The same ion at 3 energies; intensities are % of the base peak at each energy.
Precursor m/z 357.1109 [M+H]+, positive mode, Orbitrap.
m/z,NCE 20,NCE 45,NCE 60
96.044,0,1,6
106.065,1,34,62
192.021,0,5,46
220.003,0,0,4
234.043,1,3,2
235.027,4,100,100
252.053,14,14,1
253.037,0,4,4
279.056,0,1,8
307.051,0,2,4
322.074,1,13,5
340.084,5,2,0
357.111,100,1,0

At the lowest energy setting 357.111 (C18H18ClN4O2+) is the base peak; at the highest, 235.027 (C11H8ClN2O2+) is.
Question: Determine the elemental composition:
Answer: C18H17ClN4O2
Question: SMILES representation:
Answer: COc1cc2c(NC(C)c3ccccn3)c(C(N)=O)cnc2cc1Cl
